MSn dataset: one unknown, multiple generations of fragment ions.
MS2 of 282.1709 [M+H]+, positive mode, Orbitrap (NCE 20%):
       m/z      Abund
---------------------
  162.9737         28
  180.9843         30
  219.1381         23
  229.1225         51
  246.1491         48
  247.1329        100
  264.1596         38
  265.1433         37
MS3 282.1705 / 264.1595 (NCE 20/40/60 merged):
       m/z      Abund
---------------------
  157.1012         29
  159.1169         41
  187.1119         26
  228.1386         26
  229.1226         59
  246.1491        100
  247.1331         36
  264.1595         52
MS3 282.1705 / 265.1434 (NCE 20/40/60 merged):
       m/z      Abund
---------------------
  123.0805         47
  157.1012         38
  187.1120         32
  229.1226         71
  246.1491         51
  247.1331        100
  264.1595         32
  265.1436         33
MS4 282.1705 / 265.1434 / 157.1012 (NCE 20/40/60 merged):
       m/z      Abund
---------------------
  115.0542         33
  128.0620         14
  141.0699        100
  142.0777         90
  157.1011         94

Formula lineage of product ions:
C15H24NO4+, minus H2O gives C15H22NO3+
C15H24NO4+, minus H3N gives C15H21O4+, minus C3H8O4 gives C12H13+
Question: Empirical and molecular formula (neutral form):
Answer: C15H23NO4
Question: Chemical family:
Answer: Lipids and lipid-like molecules > Fatty Acyls > Fatty acids and conjugates
Question: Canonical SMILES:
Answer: CC1CC(=CCC(CC(N)=O)CC(=O)O)C(=O)C(C)C1
Question: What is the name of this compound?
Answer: Secocycloheximide A
